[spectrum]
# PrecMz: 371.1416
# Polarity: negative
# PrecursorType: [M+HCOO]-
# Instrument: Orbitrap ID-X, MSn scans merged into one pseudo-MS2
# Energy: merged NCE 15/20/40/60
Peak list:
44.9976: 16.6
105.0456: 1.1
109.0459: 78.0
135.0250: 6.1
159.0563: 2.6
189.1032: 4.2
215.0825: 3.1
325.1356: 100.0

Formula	C19H19FN2O2
Groups	amide; lactam; benzene ring; aryl fluoride
Smiles	O=C(Cc1ccc(F)cc1)Nc1ccc(N2CCCCC2=O)cc1
